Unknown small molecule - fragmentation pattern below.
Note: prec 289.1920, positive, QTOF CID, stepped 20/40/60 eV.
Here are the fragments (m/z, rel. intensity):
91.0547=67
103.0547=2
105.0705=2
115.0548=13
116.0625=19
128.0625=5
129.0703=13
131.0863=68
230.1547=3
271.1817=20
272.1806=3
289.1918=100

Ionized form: [M+H]+. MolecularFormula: C17H24N2O2. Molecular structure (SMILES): NC(=O)CC1(O)CCCN(Cc2ccccc2C2CC2)C1. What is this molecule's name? 2-{1-[(2-cyclopropylphenyl)methyl]-3-hydroxypiperidin-3-yl}acetamide.
